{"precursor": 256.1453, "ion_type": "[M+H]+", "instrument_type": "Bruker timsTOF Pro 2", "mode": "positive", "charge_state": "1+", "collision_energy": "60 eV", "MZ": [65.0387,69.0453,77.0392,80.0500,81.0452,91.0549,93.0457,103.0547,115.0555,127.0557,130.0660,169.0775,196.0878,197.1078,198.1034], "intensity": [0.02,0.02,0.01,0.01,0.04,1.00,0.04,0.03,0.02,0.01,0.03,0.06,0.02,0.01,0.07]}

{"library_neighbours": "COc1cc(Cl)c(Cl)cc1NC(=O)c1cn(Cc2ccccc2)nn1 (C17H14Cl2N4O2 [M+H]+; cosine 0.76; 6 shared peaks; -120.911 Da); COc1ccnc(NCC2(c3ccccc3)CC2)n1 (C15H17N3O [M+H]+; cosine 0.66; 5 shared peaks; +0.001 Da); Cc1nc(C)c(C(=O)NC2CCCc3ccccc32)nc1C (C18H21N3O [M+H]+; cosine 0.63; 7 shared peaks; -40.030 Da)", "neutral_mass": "255.1372", "candidate_formulas": "C15H17N3O (+3.4 ppm), C9H19F2N3O3 (-5.6 ppm), C10H23FNO3P (-7.6 ppm), C11H23ClFNO2 (-8.3 ppm), C10H17F4N3 (+8.5 ppm); 12 CHNOPSFCl formulas within 10 ppm", "formula": "C15H17N3O", "fragments": "198.1034 C12H12N3+, 169.0775 C11H9N2+, 93.0457 C5H5N2+, 91.0549 C7H7+, 81.0452 C4H5N2+", "smiles": "OCC1CN(c2ccnc(Cc3ccccc3)n2)C1"}
